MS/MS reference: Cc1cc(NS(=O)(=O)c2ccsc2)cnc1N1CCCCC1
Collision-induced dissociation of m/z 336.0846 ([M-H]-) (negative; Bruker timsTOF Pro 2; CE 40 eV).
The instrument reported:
M/Z;INTENSITY
336.084;1.00
292.022;0.63
278.005;0.08
272.122;0.09
267.013;0.30
228.060;0.09
146.958;0.62
82.995;0.06
Ion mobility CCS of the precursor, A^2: 193.7
